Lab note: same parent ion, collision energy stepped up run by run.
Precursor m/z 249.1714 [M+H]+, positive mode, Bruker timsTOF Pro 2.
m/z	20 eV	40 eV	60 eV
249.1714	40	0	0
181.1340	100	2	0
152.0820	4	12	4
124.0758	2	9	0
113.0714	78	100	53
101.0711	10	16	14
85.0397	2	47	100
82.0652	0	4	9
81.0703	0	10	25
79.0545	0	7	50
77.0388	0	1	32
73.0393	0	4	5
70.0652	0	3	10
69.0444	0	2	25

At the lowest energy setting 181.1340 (C10H17N2O+) is the base peak; at the highest, 85.0397 (C3H5N2O+) is.
{"fragments": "181.1340 C10H17N2O+, 152.0820 C7H10N3O+, 113.0714 C5H9N2O+, 101.0711 C4H9N2O+, 85.0397 C3H5N2O+, 81.0703 C6H9+, 79.0545 C6H7+, 77.0388 C6H5+", "formula": "C13H20N4O", "smiles": "N(CCCn1ccnc1)C(=O)N1CCC12CCC2", "name": "N-[3-(1H-imidazol-1-yl)propyl]-1-azaspiro[3.3]heptane-1-carboxamide"}
